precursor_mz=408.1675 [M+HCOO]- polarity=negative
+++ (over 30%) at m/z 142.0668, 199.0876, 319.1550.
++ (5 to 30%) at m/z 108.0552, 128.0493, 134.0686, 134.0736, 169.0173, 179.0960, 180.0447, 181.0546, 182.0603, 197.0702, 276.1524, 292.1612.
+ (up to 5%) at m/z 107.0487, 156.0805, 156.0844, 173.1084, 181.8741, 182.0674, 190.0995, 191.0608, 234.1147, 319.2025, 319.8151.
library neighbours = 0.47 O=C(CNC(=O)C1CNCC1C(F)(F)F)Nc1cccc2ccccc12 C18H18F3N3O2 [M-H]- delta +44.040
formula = C20H21N5O2
precursor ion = C21H22N5O4-
groups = amide, benzene ring, pyridine, pyrazole
smiles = Cn1ncc2c1CCN(C(=O)CCc1cncc3ccccc13)C2C(N)=O
instrument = Bruker timsTOF Pro 2
collision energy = 40 eV
ccs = 189.8
